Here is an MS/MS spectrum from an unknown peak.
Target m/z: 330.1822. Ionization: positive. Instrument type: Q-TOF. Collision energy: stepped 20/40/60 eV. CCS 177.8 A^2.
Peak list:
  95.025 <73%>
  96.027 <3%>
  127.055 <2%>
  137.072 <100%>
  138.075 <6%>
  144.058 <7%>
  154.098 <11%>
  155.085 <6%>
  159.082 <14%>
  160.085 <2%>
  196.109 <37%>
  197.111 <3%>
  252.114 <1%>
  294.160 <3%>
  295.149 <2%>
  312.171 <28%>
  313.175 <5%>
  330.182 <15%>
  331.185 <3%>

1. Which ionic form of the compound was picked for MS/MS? [M+H]+
2. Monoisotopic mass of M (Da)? 329.1739
3. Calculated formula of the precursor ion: C18H24N3O3+
4. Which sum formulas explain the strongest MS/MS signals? 312.171 C18H22N3O2+; 294.160 C18H20N3O+; 196.109 C9H14N3O2+; 159.082 C11H11O+; 154.098 C7H12N3O+; 144.058 C8H6N3+; 137.072 C7H9N2O+; 95.025 C4H3N2O+
5. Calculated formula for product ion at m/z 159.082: C11H11O+
6. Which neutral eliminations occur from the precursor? H2O (water) to 312.171, H4O2 (two waters) to 294.160
7. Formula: C18H23N3O3
8. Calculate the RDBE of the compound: 9
9. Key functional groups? amide, alcohol, methoxy, benzene ring, pyrrolidine, imidazole
10. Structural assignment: COc1cccc(C2CC(O)CN2C(=O)c2cn(C(C)C)cn2)c1
